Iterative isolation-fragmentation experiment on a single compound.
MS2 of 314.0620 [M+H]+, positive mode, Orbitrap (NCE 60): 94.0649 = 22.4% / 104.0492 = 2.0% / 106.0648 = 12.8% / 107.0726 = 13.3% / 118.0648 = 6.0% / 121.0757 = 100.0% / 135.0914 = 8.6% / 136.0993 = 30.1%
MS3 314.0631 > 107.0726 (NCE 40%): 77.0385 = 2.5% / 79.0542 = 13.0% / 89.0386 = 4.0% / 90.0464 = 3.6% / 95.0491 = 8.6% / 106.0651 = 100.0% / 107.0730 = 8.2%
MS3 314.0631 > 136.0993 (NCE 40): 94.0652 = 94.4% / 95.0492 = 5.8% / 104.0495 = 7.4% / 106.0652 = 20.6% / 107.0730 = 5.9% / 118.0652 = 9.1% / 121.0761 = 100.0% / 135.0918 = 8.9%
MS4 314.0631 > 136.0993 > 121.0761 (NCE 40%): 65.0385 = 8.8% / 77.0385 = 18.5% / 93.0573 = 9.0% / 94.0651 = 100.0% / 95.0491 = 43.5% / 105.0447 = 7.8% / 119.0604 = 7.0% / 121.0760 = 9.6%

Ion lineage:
C12H16N3O3S2+ -(C5H7N2O3S2)-> C7H9N+
C12H16N3O3S2+ -(C4H4NO3S2)-> C8H12N2+ -(CH3)-> C7H9N2+
Based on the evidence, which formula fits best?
C12H15N3O3S2
Structural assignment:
COc1cc(S(=O)(=O)Nc2ccccc2N(C)C)sn1
